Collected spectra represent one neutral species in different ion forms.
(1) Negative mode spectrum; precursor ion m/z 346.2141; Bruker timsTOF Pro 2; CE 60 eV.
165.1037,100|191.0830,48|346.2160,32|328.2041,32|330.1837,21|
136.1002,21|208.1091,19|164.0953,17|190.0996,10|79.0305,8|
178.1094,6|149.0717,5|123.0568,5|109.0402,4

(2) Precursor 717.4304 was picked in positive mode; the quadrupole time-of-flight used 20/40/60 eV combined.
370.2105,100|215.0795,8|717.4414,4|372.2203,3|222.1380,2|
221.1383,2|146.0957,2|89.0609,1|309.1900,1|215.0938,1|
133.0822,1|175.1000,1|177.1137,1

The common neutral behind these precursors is 347.2214 from 346.2141 as [M-H]-, 347.2206 from 717.4304 as [2M+Na]+.
Formula	C19H29N3O3
Fragments	from the [M-H]- precursor, 330.1837 C18H24N3O3-, 328.2041 C19H26N3O2-, 208.1091 C10H14N3O2-, 191.0830 C10H11N2O2-, 165.1037 C9H13N2O-
Smiles	Cc1nc(C(C)(C)C)[nH]c(=O)c1C(=O)N1CCC2(O)CCCCC2C1
